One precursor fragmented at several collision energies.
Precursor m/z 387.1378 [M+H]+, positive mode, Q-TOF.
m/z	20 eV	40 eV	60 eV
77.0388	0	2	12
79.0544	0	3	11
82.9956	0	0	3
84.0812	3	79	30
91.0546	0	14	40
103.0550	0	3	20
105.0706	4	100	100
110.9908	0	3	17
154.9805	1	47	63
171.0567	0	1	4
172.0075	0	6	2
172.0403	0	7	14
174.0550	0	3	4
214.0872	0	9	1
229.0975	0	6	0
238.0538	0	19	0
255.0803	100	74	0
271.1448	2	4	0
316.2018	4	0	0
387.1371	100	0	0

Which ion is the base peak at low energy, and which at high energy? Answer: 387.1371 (C20H23N2O4S+) and 105.0706 (C8H9+), respectively.
fragments: 238.0538 C11H12NO3S+; 154.9805 C6H3O3S+; 110.9908 C5H3OS+; 105.0706 C8H9+; 103.0550 C8H7+; 91.0546 C7H7+; 84.0812 C5H10N+; 79.0544 C6H7+
formula: C20H22N2O4S
smiles: O=C(O)c1ccc(C(=O)NC2CCN(C(=O)CCc3ccccc3)CC2)s1
